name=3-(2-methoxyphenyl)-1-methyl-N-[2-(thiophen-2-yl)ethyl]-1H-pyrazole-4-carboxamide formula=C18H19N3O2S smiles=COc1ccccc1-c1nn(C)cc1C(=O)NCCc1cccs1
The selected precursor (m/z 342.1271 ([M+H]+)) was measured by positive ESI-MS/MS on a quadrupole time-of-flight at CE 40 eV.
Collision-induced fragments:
# Peak m/z;Abundance [%];annotation
200.0589;100;C11H8N2O2+
215.0821;81;C12H11N2O2+
187.0874;27;C11H11N2O+
174.0792;23;C10H10N2O+
189.1028;16;C11H13N2O+
111.0270;14;C6H7S+
146.0605;7;
160.0759;5;
159.0919;4;C10H11N2+
118.0659;3;
170.0605;3;C11H8NO+
172.0638;3;C10H8N2O+
CCS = 179.0
